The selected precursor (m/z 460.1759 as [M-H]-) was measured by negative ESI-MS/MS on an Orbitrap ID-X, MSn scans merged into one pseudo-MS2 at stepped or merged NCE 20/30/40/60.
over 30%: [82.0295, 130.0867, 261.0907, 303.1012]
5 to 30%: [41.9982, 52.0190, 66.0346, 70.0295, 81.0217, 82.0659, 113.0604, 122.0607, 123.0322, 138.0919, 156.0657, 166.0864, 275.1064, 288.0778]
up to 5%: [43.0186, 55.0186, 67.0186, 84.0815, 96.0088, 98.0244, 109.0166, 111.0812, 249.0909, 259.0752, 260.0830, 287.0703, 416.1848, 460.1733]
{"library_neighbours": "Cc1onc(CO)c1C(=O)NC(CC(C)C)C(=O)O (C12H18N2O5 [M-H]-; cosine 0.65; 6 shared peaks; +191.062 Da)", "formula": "C27H27NO6", "rdbe": "15", "class": "Organoheterocyclic compounds > Benzofurans", "name": "EiM07-29288", "smiles": "Cc1oc2cc3oc(=O)c(CC(=O)NC(CC(C)C)C(=O)O)c(C)c3cc2c1-c1ccccc1"}
